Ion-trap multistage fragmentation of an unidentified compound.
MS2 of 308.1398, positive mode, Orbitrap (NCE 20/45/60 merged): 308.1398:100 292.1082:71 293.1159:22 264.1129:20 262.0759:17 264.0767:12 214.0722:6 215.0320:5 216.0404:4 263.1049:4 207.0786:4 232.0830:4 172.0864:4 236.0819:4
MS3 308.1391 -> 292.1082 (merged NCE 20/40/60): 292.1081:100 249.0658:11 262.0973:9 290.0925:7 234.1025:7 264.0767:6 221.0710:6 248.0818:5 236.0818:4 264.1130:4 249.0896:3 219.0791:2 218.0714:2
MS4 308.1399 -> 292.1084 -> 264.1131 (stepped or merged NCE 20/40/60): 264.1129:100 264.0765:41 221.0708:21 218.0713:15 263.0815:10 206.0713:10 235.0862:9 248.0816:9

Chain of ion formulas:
C18H18N3O2+ -(CH4)-> C17H14N3O2+ -(CO)-> C16H14N3O+
- Selected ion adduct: [M+H]+
- From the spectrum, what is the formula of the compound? C18H17N3O2
- Please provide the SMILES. COc1ccc(C2=Nc3ccccc3N3CCN=C23)cc1OC
- Chemical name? 4-(3,4-dimethoxyphenyl)-1,2-dihydroimidazo[1,2-a]quinoxaline
